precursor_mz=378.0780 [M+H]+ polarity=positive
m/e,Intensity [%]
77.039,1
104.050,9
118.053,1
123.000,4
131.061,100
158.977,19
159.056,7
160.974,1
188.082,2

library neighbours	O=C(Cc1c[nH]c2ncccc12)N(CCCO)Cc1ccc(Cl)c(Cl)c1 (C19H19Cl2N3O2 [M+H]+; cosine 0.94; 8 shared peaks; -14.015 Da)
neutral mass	377.0698
formula	C18H17Cl2N3O2
precursor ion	C18H18Cl2N3O2+
fragments	158.977 C7H5Cl2+; 131.061 C8H7N2+; 123.000 C7H4Cl+
smiles	Clc1cc(CN(CCO)C(=O)Cc2c[nH]c3ncccc23)ccc1Cl
instrument	Bruker timsTOF Pro 2
collision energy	60 eV
ccs	181.9
